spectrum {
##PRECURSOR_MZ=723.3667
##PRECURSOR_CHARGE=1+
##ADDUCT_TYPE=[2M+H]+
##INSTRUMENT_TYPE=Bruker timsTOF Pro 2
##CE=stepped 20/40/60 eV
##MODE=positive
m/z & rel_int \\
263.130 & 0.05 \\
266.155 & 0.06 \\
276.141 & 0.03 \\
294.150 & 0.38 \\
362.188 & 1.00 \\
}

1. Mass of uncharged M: 361.1790
2. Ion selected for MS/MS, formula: C44H47N6O4+
3. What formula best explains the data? C22H23N3O2
4. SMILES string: O=C(c1ccc(Cn2ccnc2)cc1)N1CCC(CO)(c2ccccc2)C1
